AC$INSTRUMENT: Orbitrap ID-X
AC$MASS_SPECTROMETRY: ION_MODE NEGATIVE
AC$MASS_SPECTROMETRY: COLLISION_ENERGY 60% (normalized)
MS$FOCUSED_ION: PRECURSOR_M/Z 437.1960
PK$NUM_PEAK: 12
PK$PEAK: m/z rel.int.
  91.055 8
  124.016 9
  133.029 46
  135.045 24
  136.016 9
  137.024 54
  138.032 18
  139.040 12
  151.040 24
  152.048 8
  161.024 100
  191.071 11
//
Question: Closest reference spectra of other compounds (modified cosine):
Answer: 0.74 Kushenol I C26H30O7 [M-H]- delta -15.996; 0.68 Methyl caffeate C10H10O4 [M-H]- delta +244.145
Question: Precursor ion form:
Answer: [M-H]-
Question: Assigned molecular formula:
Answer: C26H30O6
Question: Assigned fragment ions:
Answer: 161.024 C9H5O3-, 151.040 C8H7O3-, 137.024 C7H5O3-, 135.045 C8H7O2-, 133.029 C8H5O2-
Question: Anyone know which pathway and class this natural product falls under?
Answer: Shikimates and Phenylpropanoids > Flavonoids
Question: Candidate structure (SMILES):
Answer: C=C(C)C(CC=C(C)C)Cc1c(O)cc(OC)c2c1OC(c1ccc(O)cc1O)CC2=O
Question: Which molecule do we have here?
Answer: Kurarinone
